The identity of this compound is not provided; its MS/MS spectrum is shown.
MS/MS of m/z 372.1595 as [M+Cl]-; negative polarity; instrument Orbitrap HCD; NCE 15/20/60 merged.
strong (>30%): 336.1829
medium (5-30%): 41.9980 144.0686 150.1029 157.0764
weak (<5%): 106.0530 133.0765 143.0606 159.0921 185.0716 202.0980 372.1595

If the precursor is [M+Cl]-, then M = 372.1595 - 34.9694 = 337.1901 Da.
11 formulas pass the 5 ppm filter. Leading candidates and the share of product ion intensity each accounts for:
C15H28FNO6 +0.1 ppm, 69%
C19H23N5O -0.5 ppm, 100%
C11H25ClFN9 -1.3 ppm, 70%
C16H32FNOS2 -2.5 ppm, 69%
C16H24FN5O2 -3.9 ppm, 98%
Given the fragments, C19H23N5O is the most plausible formula (-0.5 ppm; RDBE 11).
Working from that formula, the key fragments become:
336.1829 C19H22N5O-, loss of hydrogen chloride (ClH)
157.0764 C10H9N2-, loss of C9H14ClN3O
150.1029 C8H12N3-, loss of C11H11ClN2O
144.0686 C9H8N2-, loss of C10H15ClN3O
41.9980 CNO-, loss of C18H23ClN4; cyanate
Substructure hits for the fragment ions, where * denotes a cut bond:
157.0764 *Cn1c(CC)nc2ccccc21
150.1029 *N1CCCCC1c1ncc[nH]1
144.0686 *n1c(CC)nc2ccccc21
Candidate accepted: CCc1nc2ccccc2n1CC(=O)N1CCCCC1c1ncc[nH]1, C19H23N5O.
